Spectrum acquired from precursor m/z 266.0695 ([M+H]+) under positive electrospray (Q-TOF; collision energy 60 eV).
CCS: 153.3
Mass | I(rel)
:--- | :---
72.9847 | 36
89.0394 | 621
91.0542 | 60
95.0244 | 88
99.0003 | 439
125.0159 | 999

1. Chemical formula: C12H12ClN3O2
2. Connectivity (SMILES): N(Cc1c(Cl)cccc1OC)C(=O)c1cc[nH]n1
